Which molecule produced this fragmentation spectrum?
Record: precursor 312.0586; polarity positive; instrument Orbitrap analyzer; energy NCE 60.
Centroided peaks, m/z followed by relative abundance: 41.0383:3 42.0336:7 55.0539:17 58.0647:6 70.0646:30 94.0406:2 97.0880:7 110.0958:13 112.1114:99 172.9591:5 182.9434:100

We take [M+H]+, so the intact neutral weighs 312.0586 - 1.0073 = 311.0513 Da.
Allowing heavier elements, C14H18BrNO2 fits at -2.5 ppm (RDBE 6).
Interpretation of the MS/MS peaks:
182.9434 C7H4BrO+, loss of C7H15NO
112.1114 C7H14N+, loss of C7H5BrO2
110.0958 C7H12N+, loss of C7H7BrO2
97.0880 C6H11N+, loss of C8H8BrO2
70.0646 C4H8N+, loss of C10H11BrO2; pyrrolinium (proline/pyrrolidine immonium)
55.0539 C4H7+, loss of C10H12BrNO2
42.0336 C2H4N+, loss of C12H15BrO2
Annotated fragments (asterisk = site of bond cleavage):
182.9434 *C(=O)c1ccc(Br)cc1
112.1114 *C(C)CN1CCCC1
110.0958 *C(C)CN1CCCC1
97.0880 *C(*)CN1CCCC1
Annotation: CC(CN1CCCC1)OC(=O)c1ccc(Br)cc1, C14H18BrNO2
